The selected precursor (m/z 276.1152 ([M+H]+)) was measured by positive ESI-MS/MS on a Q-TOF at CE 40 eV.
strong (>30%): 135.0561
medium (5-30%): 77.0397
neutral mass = 275.1070
candidate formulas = C15H18NO2P (+1.5 ppm), C14H14FN3O2 (+3.3 ppm), C6H19ClFN7S (-5.8 ppm); 23 CHNOPSFCl formulas within 10 ppm
formula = C14H14FN3O2
smiles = COc1ccc(NC(=O)c2cc(C3CC3)[nH]n2)cc1F
